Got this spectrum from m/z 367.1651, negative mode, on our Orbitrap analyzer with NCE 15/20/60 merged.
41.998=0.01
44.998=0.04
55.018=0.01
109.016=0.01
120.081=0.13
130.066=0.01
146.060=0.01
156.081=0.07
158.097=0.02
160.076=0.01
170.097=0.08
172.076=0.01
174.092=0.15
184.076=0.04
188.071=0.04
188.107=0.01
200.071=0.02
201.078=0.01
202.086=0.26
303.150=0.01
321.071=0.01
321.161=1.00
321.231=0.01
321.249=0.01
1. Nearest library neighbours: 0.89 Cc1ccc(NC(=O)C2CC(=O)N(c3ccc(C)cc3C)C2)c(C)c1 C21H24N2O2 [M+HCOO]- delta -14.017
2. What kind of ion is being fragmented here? [M+HCOO]-
3. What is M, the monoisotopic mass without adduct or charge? 322.1681
4. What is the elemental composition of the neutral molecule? C20H22N2O2
5. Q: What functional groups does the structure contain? amide; lactam; benzene ring
6. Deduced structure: C1(C(=O)Nc2c(C)cccc2C)CC(=O)N(Cc2ccccc2)C1
